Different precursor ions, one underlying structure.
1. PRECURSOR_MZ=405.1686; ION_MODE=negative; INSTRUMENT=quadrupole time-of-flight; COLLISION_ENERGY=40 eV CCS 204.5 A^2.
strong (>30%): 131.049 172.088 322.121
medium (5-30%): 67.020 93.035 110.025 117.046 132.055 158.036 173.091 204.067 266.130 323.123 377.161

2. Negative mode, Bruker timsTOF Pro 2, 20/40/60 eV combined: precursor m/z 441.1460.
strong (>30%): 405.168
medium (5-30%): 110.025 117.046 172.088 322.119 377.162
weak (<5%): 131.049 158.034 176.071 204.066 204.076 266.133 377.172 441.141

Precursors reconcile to 406.1759 from 405.1686 as [M-H]-; 406.1766 from 441.1460 as [M+Cl]-.
Q: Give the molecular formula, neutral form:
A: C21H22N6O3
Q: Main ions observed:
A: from the [M-H]- precursor, 204.067 C11H10NO3-, 131.049 C9H7O-, 110.025 C5H4NO2-, 93.035 C6H5O-, 67.020 C4H3O-
Q: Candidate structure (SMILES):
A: C1(C(=O)Nc2cccc(-c3nnnn3C3CC3)c2)CCN(C(=O)c2ccco2)CC1
Q: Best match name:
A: N-[3-(1-cyclopropyl-1H-1,2,3,4-tetrazol-5-yl)phenyl]-1-(furan-2-carbonyl)piperidine-4-carboxamide
